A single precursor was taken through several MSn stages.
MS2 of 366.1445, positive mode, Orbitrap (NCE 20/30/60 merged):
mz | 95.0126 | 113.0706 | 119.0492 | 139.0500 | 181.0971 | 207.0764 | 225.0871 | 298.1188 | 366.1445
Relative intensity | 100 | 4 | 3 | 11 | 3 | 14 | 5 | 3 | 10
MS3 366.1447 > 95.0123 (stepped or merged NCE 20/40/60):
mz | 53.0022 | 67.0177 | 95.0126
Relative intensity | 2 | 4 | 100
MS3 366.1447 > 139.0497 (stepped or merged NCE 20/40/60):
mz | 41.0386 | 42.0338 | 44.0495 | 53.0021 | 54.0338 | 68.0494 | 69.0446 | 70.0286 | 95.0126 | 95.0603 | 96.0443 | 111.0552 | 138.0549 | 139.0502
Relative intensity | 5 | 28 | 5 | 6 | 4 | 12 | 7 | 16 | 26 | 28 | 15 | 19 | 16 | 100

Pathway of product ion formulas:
C20H20N3O4+ -(C15H17N3O2)-> C5H3O2+
C20H20N3O4+ -(C14H13NO2)-> C6H7N2O2+
What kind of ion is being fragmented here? [M+H]+
Candidate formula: C20H19N3O4
SMILES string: Cc1ccc(-c2cc(C(=O)N3CCN(C(=O)c4ccco4)CC3)no2)cc1
